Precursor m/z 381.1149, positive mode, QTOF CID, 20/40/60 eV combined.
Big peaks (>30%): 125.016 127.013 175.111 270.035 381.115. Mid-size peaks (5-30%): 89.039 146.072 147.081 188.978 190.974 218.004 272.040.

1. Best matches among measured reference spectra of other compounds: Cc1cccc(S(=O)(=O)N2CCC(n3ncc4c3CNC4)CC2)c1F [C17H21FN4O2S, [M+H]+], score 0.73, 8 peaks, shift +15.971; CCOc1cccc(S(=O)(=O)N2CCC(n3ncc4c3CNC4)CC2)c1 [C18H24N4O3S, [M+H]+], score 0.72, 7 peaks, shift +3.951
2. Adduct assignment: [M+H]+
3. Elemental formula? C17H21ClN4O2S
4. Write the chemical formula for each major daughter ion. 270.035 C12H13ClNO2S+, 218.004 C8H9ClNO2S+, 188.978 C7H6ClO2S+, 146.072 C8H8N3+, 125.016 C7H6Cl+
5. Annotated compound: 1-(2-chloro-6-methylbenzenesulfonyl)-4-{1H,4H,5H,6H-pyrrolo[3,4-c]pyrazol-1-yl}piperidine
6. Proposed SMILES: Cc1cccc(Cl)c1S(=O)(=O)N1CCC(n2ncc3c2CNC3)CC1
